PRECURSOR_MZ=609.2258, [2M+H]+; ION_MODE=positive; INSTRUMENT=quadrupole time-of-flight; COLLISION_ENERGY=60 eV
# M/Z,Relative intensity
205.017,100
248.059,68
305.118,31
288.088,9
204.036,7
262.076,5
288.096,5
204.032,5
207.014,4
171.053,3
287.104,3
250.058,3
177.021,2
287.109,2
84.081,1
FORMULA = C15H17ClN4O
FRAGMENTS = 248.059 C12H11ClN3O+; 205.017 C10H6ClN2O+; 204.032 C10H7ClN3+
SMILES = c1c(Cl)cccc1-n1ccc(C(=O)N2CCNC(C)C2)n1
